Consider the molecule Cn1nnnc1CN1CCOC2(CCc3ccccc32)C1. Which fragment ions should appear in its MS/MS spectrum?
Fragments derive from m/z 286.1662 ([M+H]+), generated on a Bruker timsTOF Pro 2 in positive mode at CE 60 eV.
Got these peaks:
strong (>30%): 127.0550 [C10H7+] 128.0629 [C10H8+] 129.0702 [C10H9+]
medium (5-30%): 115.0553 [C9H7+] 143.0739 [C10H9N+] 156.0814 [C11H10N+] 170.0971 [C12H12N+]
weak (<5%): 91.0550 [C7H7+] 117.0712 [C9H9+] 131.0869 [C10H11+] 158.0966 [C11H12N+]
Collision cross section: 164.6
